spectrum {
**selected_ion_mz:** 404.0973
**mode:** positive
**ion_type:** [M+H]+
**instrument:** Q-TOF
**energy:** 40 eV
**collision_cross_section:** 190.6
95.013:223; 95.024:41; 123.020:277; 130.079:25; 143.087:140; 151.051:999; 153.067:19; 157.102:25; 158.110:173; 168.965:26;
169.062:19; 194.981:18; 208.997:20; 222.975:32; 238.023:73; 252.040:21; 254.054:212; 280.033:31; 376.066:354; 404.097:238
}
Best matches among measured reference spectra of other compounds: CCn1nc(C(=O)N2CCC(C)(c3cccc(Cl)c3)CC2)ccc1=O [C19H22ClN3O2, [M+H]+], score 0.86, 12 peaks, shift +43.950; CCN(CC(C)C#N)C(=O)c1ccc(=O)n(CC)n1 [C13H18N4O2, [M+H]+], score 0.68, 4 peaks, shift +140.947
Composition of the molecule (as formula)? C19H22BrN3O2
Identify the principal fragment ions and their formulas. 376.066 C17H19BrN3O2+, 254.054 C12H17BrN+, 158.110 C12H14+, 151.051 C7H7N2O2+, 123.020 C5H3N2O2+
Loss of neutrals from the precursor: C2H4 (ethylene) to 376.066
Compound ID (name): 6-[4-(4-bromophenyl)-4-methylpiperidine-1-carbonyl]-2-ethyl-2,3-dihydropyridazin-3-one
Any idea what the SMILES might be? CCn1nc(C(=O)N2CCC(C)(c3ccc(Br)cc3)CC2)ccc1=O
